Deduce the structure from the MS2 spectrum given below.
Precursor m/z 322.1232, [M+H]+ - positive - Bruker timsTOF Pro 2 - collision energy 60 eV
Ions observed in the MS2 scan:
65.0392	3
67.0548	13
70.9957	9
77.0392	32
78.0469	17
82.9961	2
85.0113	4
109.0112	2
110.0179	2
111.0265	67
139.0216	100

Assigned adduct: [M+H]+. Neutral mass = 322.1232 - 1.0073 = 321.1159 Da.
53 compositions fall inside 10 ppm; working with C15H19N3O3S (+3.8 ppm; RDBE 8).
Given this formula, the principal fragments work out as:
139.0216 C7H7OS+, loss of C8H13N3O2
111.0265 C6H7S+, loss of C9H13N3O3
67.0548 C5H7+, loss of C10H13N3O3S
Fragment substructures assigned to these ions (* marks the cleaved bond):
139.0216 *C(=O)c1cc(C)sc1C
111.0265 *c1cc(C)sc1C
Output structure COC1CC(c2nnc(C)o2)N(C(=O)c2cc(C)sc2C)C1, formula C15H19N3O3S.
